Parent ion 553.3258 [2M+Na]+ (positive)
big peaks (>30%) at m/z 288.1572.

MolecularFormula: C15H23NO3. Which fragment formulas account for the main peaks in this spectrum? 288.1572 C15H23NNaO3+. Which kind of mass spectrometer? Bruker timsTOF Pro 2. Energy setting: 20/40/60 eV combined. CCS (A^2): 234.6.
